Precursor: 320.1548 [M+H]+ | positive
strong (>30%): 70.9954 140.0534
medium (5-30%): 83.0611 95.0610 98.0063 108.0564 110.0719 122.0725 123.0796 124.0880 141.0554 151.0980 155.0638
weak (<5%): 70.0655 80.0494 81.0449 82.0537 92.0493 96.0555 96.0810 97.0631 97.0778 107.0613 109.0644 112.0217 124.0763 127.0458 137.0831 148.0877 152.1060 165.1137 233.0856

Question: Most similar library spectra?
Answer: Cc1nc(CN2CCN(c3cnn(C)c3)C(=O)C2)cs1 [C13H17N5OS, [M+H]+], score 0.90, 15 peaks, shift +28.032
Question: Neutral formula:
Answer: C15H21N5OS
Question: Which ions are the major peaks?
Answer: 140.0534 C7H10NS+; 124.0880 C6H10N3+; 110.0719 C5H8N3+
Question: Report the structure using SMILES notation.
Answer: C(c1csc(C(C)C)n1)N1CCN(c2cnn(C)c2)C(=O)C1
Question: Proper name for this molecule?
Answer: 1-(1-methyl-1H-pyrazol-4-yl)-4-{[2-(propan-2-yl)-1,3-thiazol-4-yl]methyl}piperazin-2-one
Question: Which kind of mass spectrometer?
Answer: Bruker timsTOF Pro 2
Question: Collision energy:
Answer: 60 eV
Question: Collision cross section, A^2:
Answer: 176.6
